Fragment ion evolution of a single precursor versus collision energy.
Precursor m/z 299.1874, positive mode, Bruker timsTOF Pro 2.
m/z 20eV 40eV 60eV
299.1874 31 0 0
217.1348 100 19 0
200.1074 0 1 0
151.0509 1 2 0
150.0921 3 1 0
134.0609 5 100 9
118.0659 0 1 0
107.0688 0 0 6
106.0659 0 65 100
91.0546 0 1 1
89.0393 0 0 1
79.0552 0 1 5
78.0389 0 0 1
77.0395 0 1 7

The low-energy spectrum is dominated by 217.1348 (C13H17N2O+), the high-energy spectrum by 106.0659 (C7H8N+).
Which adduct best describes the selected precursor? [M+H]+
Determine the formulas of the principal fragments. 217.1348 C13H17N2O+; 134.0609 C8H8NO+; 106.0659 C7H8N+
Elemental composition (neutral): C17H22N4O
Q: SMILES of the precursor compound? Cc1cnn(C2CCCN(Cc3ccc(C(N)=O)cc3)C2)c1
